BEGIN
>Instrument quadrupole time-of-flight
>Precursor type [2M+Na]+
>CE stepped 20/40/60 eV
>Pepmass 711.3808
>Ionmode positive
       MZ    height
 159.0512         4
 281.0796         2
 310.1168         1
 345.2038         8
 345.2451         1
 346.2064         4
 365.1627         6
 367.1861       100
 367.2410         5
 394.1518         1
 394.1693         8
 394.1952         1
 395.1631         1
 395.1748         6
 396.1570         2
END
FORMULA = C17H24N6O2
SMILES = CC(C)c1cc(C(=O)N2CCOC(c3ccnc(N(C)C)n3)C2)n[nH]1
